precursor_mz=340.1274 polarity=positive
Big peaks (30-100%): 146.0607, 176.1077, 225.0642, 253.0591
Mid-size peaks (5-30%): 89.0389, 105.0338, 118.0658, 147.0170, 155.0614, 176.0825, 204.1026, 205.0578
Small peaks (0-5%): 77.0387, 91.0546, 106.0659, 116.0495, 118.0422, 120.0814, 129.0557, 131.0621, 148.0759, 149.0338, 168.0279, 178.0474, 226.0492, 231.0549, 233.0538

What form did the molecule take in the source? [M+H]+
Neutral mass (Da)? 339.1195
What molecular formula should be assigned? C16H16F3N3O2
What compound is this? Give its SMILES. O=C(c1ccc(Cn2ccc(C(F)(F)F)n2)cc1)N1CC(CO)C1
Compound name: [1-(4-{[3-(trifluoromethyl)-1H-pyrazol-1-yl]methyl}benzoyl)azetidin-3-yl]methanol
MS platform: Bruker timsTOF Pro 2
Which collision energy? 40 eV
CCS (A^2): 182.8
